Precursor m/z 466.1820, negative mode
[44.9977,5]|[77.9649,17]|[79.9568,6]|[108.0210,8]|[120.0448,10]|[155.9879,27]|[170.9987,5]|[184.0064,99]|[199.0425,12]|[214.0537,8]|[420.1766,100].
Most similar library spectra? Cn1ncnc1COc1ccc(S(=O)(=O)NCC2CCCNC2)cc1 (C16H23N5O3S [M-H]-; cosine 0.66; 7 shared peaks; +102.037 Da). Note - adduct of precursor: [M+HCOO]-. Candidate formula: C21H28FN3O3S. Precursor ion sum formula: C22H29FN3O5S-. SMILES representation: CCCOc1ccc(S(=O)(=O)NCCN2CCN(c3ccc(F)cc3)CC2)cc1. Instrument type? Orbitrap ID-X. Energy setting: stepped or merged NCE 15/20/60.
